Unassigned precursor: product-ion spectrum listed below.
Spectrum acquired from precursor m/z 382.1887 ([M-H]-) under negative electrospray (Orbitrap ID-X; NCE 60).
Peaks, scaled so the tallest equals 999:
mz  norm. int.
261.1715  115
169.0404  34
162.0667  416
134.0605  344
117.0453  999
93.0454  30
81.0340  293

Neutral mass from [M-H]-: 382.1887 + 1.0073 = 383.1960 Da.
How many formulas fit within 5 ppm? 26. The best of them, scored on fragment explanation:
C20H25N5O3 +0.6 ppm, 100%
C17H26FN5O4 -2.4 ppm, 98%
C15H26ClN9O +2.9 ppm, 98%
C14H26N9O2P +3.3 ppm, 100%
C18H30N3O4P -3.7 ppm, 93%
Fragment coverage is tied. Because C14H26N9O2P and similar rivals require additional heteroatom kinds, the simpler C20H25N5O3 is chosen (+0.6 ppm; RDBE 11).
So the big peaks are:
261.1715 C14H21N4O-, loss of C6H3NO2
162.0667 C8H8N3O-, loss of C12H16N2O2
117.0453 C7H5N2-, loss of C13H19N3O3
81.0340 C5H5O-, loss of C15H19N5O2
Matched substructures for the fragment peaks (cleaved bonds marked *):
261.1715 *n1cc(CC(C(=O)N2CCCC(C)C2)C2CC2)nn1
162.0667 *C(=O)C(Cc1cn(*)nn1)C1CC1
81.0340 *C(=O)C(*)C1CC1
The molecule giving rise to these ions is c1c(CC(C(=O)N2CCCC(C)C2)C2CC2)nnn1-c1cncc(C(=O)O)c1 (C20H25N5O3).
